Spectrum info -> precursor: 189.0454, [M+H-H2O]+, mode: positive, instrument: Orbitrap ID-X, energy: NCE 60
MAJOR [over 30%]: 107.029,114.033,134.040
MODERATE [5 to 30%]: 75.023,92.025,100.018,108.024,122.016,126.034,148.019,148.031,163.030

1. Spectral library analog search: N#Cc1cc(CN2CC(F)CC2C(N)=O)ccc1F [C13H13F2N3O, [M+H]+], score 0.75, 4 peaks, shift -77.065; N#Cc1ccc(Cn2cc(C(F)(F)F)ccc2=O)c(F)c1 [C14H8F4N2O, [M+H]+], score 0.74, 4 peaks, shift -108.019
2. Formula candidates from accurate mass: C7H11ClF4 (+0.7 ppm), C5H8ClFN6 (+1.9 ppm), C10H7FN2O2 (-2.3 ppm), C11H11O2P (-4.7 ppm); 5 CHNOPSFCl formulas within 5 ppm
3. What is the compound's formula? C10H7FN2O2
4. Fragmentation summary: 122.016 C7H3FO+; 107.029 C7H4F+; 92.025 C6H4O+; 75.023 C6H3+
5. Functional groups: carboxylic acid; benzene ring; pyrazole; aryl fluoride
6. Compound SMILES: c1cc(F)c(C(=O)O)c(-n2cccn2)c1
